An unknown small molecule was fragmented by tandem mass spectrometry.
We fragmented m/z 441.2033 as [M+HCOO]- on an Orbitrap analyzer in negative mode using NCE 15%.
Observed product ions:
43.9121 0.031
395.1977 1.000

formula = C23H28N2O4
smiles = CC(C)c1ccccc1OCC(=O)Nc1ccc(C(=O)NCC2CCCO2)cc1
